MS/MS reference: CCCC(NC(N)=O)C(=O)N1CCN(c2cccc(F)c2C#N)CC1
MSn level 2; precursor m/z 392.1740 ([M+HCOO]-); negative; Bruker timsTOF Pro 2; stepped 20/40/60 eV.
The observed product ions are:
120.0238,2  135.0363,15  141.0668,81  204.0942,100  303.1634,6  346.1696,10  392.1745,19
CCS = 189.6
